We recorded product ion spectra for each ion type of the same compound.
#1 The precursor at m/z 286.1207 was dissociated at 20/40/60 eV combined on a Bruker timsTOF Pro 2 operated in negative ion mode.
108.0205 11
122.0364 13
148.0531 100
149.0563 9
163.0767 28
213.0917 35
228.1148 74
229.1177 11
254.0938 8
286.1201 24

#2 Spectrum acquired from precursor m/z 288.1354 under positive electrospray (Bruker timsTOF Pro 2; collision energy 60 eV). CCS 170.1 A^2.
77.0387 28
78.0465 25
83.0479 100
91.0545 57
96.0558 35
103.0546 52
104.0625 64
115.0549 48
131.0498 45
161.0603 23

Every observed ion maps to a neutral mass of 287.1280 from 286.1207 as [M-H]-; 287.1281 from 288.1354 as [M+H]+.
1. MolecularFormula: C15H17N3O3
2. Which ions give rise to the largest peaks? from the [M+H]+ precursor, 131.0498 C9H7O+; 115.0549 C9H7+; 104.0625 C8H8+; 103.0546 C8H7+; 91.0545 C7H7+
3. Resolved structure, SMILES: C=CCc1ccc(OCC(=O)Nc2cc[nH]n2)c(OC)c1
